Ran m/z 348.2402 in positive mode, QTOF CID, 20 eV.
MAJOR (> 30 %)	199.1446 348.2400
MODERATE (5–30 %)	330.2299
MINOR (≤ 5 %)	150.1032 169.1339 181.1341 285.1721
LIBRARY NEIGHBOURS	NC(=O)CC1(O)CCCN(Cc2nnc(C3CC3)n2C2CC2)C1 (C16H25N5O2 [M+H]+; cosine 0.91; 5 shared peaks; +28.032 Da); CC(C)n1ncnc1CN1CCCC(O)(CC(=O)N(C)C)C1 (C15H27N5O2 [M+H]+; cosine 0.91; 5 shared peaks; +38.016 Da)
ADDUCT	[M+H]+
CANDIDATE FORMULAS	C15H30FN5O3 (-1.0 ppm), C18H29N5O2 (+2.3 ppm), C13H30ClN9 (+4.8 ppm), C17H33NO6 (+6.2 ppm), C15H33N5O2S (-7.4 ppm); 13 CHNOPSFCl formulas within 10 ppm
FORMULA	C18H29N5O2
SMILES	CN(C)C(=O)CC1(O)CCCN(Cc2nnc(C3CC3)n2C2CC2)C1
